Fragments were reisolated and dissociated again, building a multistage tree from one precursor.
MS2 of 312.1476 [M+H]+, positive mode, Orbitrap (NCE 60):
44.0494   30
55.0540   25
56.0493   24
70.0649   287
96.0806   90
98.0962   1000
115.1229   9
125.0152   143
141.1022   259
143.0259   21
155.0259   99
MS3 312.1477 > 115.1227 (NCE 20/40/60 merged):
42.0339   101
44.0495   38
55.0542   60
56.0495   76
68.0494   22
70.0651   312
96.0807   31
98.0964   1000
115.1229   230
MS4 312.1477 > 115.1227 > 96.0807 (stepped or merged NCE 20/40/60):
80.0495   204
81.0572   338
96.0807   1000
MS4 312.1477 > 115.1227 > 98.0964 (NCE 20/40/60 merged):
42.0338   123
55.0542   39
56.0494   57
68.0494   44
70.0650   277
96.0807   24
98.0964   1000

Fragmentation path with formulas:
C15H23ClN3O2+ -(C9H8ClNO2)-> C6H15N2+ -(H5N)-> C6H10N+
C15H23ClN3O2+ -(C9H8ClNO2)-> C6H15N2+ -(H3N)-> C6H12N+
formula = C15H22ClN3O2
smiles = CN1CCCC1CNC(=O)NCc1ccc(Cl)cc1OC
